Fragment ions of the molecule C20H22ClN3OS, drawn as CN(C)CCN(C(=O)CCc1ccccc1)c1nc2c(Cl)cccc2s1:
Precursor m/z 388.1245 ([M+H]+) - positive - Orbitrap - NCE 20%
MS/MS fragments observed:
BIG PEAKS: 211.0092 [C9H8ClN2S+] 256.0670 [C11H15ClN3S+] 343.0665 [C18H16ClN2OS+] 388.1245 [C20H23ClN3OS+]
MID-SIZE PEAKS: 72.0806 [C4H10N+]
